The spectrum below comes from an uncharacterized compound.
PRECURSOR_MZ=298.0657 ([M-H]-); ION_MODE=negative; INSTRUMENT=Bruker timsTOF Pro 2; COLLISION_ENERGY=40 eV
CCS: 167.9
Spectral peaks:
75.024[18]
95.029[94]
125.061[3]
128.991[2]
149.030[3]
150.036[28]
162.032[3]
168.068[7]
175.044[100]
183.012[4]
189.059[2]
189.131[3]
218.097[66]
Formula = C14H15ClFNO3
Smiles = O=C(NC1(C(=O)O)CCCCC1)c1cccc(F)c1Cl
